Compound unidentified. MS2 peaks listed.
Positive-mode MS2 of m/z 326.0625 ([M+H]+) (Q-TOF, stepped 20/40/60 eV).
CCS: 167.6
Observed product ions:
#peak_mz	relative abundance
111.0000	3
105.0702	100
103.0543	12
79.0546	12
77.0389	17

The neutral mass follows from [M+H]+ as 326.0625 - 1.0073 = 325.0552 Da.
Formula: C15H16ClNO3S, +3.9 ppm, RDBE 8 (one of 83 candidates at 10 ppm).
Working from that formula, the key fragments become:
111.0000 C6H4Cl+, loss of C9H13NO3S
105.0702 C8H9+, loss of C7H8ClNO3S
103.0543 C8H7+, loss of C7H10ClNO3S
79.0546 C6H7+, loss of C9H10ClNO3S
77.0389 C6H5+, loss of C9H12ClNO3S; phenyl
For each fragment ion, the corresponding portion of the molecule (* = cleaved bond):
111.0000 *c1ccc(Cl)cc1*
105.0702 *CCc1ccccc1
103.0543 *CCc1ccccc1
79.0546 *c1ccccc1
The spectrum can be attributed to 5-chloro-2-methoxy-N-(2-phenylethyl)benzene-1-sulfonamide, C15H16ClNO3S, COc1ccc(Cl)cc1S(=O)(=O)NCCc1ccccc1.
